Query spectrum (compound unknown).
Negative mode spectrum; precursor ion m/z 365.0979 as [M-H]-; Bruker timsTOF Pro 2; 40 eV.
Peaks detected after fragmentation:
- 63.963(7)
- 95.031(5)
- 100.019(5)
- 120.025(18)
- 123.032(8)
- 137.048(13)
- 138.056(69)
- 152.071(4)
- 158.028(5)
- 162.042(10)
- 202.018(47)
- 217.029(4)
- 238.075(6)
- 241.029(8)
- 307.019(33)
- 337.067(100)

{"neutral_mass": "366.1050", "precursor_ion": "C17H18FN2O4S-", "fragments": "337.067 C15H14FN2O4S-; 307.019 C13H8FN2O4S-; 241.029 C9H9N2O4S-; 202.018 C7H8NO4S-; 138.056 C7H8NO2-; 137.048 C7H7NO2-; 123.032 C6H5NO2-; 120.025 C7H3FN-", "neutral_losses": "C2H4 (ethylene) to 337.067", "formula": "C17H19FN2O4S", "rdbe": "9", "groups": "ester, methoxy, sulfonamide, benzene ring, aryl fluoride", "smiles": "c1c(S(=O)(=O)NC2(c3ccc(F)cc3)CCC2)cn(C)c1C(=O)OC"}
